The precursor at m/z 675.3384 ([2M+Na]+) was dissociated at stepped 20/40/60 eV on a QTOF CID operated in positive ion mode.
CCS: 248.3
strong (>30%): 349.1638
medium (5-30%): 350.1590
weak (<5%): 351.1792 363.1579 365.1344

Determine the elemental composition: C18H22N4O2. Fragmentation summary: 349.1638 C18H22N4NaO2+.
